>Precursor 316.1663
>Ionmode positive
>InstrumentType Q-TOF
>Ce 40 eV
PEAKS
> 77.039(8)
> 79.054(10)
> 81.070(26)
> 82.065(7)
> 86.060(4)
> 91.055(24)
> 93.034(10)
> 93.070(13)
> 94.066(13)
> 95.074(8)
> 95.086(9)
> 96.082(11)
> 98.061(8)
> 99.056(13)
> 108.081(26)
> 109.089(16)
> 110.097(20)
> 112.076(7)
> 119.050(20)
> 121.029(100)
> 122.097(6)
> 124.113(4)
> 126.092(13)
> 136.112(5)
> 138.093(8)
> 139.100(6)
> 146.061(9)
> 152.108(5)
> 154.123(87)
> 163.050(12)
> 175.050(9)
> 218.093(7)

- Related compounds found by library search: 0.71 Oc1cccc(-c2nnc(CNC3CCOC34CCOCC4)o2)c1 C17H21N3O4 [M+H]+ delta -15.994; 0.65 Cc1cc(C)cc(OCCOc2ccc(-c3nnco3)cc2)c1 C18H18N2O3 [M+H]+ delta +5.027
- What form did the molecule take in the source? [M+H-NH3]+
- Formula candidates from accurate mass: C10H24N10OS (+0.1 ppm), C14H25FN4O4 (-1.2 ppm), C17H24N4O3 (+2.2 ppm); 25 CHNOPSFCl formulas within 10 ppm
- Proposed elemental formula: C17H24N4O3
- Determine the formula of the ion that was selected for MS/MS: C17H22N3O3+
- 2D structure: Cc1cc(C(=O)N2CCC(N3CCCC3C(N)=O)CC2)cc(O)n1
